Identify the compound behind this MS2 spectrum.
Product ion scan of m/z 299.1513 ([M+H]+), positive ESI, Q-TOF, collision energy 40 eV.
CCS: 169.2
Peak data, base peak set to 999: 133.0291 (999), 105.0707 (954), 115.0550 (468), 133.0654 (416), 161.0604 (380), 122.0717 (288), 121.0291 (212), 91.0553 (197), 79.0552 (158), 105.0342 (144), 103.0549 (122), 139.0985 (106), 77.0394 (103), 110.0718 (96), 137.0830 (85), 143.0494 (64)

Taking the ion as [M+H]+, the neutral mass is 299.1513 - 1.0073 = 298.1440 Da.
10 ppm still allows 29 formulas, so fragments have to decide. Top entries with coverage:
C13H19FN4O3 -0.3 ppm, 99%
C14H23N2O3P -2.0 ppm, 87%
C16H18N4O2 +3.5 ppm, 100%
C11H19ClN8 +6.4 ppm, 94%
C13H22N4O2S -7.8 ppm, 99%
Fragment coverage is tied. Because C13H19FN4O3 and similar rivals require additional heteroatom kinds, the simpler C16H18N4O2 is chosen (+3.5 ppm; RDBE 10).
Fragment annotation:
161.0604 C10H9O2+, loss of C6H10N4
133.0654 C9H9O+, loss of C7H10N4O
133.0291 C8H5O2+, loss of C8H14N4
115.0550 C9H7+, loss of C7H12N4O2
105.0707 C8H9+, loss of C8H10N4O2
The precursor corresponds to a C16H18N4O2 species with structure C=CCOc1ccccc1C(=O)N1CCC(c2nnc[nH]2)C1.
